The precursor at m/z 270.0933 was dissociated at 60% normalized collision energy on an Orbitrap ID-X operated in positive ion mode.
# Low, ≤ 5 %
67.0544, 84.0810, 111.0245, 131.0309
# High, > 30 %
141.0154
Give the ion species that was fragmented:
[M+H]+
Deduce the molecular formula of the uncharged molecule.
C13H13F2NO3
Identify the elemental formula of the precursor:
C13H14F2NO3+
Inferred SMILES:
O=C(NC1(C(=O)O)CCCC1)c1cc(F)ccc1F
